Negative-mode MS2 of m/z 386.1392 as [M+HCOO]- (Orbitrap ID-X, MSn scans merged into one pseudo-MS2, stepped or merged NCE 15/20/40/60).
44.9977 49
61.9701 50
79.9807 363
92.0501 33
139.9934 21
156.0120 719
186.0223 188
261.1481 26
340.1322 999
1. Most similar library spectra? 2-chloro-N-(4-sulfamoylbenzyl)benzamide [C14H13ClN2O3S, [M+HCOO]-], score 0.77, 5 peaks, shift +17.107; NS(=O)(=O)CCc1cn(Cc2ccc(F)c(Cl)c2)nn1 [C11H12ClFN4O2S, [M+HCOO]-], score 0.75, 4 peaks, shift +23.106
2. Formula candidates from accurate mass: C15H23N3O4S (+0.2 ppm), C10H21ClF5N5 (+1.3 ppm), C23H19NO2 (-1.7 ppm), C12H24FN3O5S (-3.1 ppm); 27 CHNOPSFCl formulas within 5 ppm
3. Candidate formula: C15H23N3O4S
4. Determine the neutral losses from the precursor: CH2O2 (formic acid from the adduct) to 340.1322
5. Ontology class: Benzene and substituted derivatives / Benzenesulfonamides
6. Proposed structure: CCN1CCCC1CNC(=O)c1cc(S(N)(=O)=O)ccc1OC
7. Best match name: Levosulpiride
